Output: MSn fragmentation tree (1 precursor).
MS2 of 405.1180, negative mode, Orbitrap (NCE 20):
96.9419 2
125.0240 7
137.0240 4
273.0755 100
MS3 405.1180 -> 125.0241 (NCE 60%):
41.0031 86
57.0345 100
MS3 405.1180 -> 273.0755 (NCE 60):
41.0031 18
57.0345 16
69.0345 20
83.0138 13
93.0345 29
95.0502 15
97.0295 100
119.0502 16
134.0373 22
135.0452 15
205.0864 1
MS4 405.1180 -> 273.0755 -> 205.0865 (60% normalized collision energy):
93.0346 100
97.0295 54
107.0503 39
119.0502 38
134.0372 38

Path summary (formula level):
C20H21O9- -(C14H16O6)-> C6H5O3-
C20H21O9- -(C5H8O4)-> C15H13O5- -(C3O2)-> C12H13O3-
adduct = [M-H]-
formula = C20H22O9
name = 3,5-Dihydroxy-2-(4-hydroxyphenyl)-3,4-dihydro-2H-chromen-7-yl pentofuranoside
smiles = OCC1OC(Oc2cc(O)c3c(c2)OC(c2ccc(O)cc2)C(O)C3)C(O)C1O
